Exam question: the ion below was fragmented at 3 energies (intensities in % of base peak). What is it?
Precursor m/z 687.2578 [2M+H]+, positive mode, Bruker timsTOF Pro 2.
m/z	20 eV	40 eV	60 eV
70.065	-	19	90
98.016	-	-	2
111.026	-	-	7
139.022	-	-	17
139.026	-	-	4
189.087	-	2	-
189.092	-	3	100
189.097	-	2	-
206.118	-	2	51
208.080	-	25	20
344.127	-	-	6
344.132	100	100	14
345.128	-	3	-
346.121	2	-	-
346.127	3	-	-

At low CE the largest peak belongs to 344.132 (C19H22NO3S+); by high CE, 189.092 (C12H13O2+) is largest.
Which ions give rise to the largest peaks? 344.132 C19H22NO3S+; 208.080 C11H14NOS+; 206.118 C12H16NO2+; 189.092 C12H13O2+; 139.022 C7H7OS+; 70.065 C4H8N+
Empirical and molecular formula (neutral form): C19H21NO3S
Best-matching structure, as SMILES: O=C(CCc1ccsc1)N1CCCC1c1cccc2c1OCCO2
